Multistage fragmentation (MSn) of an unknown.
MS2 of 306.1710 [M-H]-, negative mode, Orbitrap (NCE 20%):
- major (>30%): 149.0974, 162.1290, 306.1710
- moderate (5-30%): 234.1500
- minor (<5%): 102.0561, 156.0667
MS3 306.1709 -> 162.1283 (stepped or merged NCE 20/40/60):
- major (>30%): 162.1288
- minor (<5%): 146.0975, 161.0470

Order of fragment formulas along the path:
C17H24NO4- -(C6H8O4)-> C11H16N-
Composition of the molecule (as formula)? C17H25NO4. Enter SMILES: CC(Oc1cccc(C(C)(C)C)c1)C(=O)N(C)CCC(=O)O.
